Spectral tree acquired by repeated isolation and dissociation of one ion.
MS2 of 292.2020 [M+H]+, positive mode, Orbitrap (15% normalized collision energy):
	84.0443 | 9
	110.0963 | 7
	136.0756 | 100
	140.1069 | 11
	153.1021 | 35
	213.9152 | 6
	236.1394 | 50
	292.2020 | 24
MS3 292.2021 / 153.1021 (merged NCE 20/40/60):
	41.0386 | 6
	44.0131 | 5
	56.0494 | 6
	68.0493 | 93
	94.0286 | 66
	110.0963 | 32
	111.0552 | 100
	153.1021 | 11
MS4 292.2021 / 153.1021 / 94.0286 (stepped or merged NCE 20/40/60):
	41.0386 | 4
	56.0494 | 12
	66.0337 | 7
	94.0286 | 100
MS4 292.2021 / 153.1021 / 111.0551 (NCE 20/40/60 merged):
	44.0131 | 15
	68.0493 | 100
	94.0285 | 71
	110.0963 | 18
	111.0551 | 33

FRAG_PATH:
C16H26N3O2+, minus C8H13NO gives C8H13N2O+, minus C3H9N gives C5H4NO+
C16H26N3O2+, minus C8H13NO gives C8H13N2O+, minus C3H6 gives C5H7N2O+
FORMULA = C16H25N3O2
SMILES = CC(C)n1cccc1C(=O)NC1CC(=O)N(C(C)(C)C)C1
